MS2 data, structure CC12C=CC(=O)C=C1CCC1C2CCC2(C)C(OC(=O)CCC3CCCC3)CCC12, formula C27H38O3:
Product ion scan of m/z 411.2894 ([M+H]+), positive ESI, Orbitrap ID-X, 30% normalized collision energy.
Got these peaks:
79.0539 | 46 C6H7+; 81.0695 | 7 C6H9+; 97.1008 | 9 C7H13+; 107.0852 | 100 C8H11+; 121.0645 | 47 C8H9O+; 125.0958 | 20 C8H13O+;
135.1166 | 91 C10H15+; 147.0803 | 7 C10H11O+; 147.1166 | 8 C11H15+; 149.1323 | 10 C11H17+; 173.0962 | 11 C12H13O+; 269.1906 | 9 C19H25O+
